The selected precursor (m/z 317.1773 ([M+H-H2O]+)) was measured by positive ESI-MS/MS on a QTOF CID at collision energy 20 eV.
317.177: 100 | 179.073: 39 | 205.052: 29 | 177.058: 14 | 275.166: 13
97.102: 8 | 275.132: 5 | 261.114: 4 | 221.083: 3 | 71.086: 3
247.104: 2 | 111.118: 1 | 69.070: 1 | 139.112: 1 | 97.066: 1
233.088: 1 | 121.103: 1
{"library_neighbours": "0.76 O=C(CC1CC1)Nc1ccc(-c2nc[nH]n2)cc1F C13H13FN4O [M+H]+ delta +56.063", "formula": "C17H23FN4O2", "precursor_ion": "C17H22FN4O+", "neutral_losses": "C3H6 (propene) to 275.132", "smiles": "CCCC(O)(CCC)CC(=O)Nc1ccc(-c2nc[nH]n2)cc1F"}
